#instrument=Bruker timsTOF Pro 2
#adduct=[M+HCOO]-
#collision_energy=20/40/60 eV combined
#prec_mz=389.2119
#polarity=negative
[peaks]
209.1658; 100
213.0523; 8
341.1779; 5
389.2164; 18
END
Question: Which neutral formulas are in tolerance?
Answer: C17H32N2O3S (+1.0 ppm), C20H28F4 (+2.9 ppm), C22H29FO2 (-4.2 ppm); 24 CHNOPSFCl formulas within 10 ppm
Question: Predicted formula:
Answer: C17H32N2O3S
Question: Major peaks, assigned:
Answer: 209.1658 C12H21N2O-
Question: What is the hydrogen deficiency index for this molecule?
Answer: 3
Question: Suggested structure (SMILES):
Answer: CC(C)S(=O)(=O)CCN1CCCC(C(=O)NC2CCCCC2)C1
Question: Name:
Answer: N-cyclohexyl-1-[2-(propane-2-sulfonyl)ethyl]piperidine-3-carboxamide
